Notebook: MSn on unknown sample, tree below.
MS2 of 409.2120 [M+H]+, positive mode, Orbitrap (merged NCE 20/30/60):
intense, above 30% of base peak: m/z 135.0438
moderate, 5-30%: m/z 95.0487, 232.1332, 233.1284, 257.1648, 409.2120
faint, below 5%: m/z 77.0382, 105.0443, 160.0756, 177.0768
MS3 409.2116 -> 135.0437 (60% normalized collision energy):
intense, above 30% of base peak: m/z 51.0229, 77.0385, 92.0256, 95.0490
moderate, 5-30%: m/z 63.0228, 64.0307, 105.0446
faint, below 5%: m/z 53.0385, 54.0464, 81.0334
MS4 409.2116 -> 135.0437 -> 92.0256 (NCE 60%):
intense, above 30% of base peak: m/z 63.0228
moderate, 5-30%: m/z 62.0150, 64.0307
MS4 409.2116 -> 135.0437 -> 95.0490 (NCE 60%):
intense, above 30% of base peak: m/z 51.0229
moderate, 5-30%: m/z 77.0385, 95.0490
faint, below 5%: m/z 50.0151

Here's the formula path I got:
C24H29N2O4+ -(C16H22N2O2)-> C8H7O2+ -(C2H3O)-> C6H4O+
C24H29N2O4+ -(C16H22N2O2)-> C8H7O2+ -(C2O)-> C6H7O+
Q: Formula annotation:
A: C24H28N2O4
Q: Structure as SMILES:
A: COc1ccccc1C(=O)N1CCC(COc2ccccc2C(=O)NC2CC2)CC1
